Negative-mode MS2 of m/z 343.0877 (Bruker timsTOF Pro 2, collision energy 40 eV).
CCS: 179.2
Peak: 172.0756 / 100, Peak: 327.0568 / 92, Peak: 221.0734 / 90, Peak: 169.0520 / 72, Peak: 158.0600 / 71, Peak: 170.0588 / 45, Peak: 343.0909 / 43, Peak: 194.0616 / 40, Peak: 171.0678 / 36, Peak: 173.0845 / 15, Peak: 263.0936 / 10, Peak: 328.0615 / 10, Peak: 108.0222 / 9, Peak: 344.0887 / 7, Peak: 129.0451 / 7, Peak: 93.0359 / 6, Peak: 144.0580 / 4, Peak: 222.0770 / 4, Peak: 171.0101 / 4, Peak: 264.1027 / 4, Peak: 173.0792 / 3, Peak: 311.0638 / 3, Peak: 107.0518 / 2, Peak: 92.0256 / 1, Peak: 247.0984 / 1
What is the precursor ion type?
[M-H]-
Neutral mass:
344.0943
Empirical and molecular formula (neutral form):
C16H16N4O3S
Fragment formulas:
327.0568 C15H11N4O3S-; 173.0845 C9H9N4-; 171.0678 C9H7N4-; 144.0580 C8H6N3-; 93.0359 C6H5O-
RDBE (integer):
11
2D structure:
COc1ccccc1S(=O)(=O)Nc1cc(-c2ccncc2)nn1C
Can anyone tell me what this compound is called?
2-methoxy-N-[1-methyl-3-(pyridin-4-yl)-1H-pyrazol-5-yl]benzene-1-sulfonamide
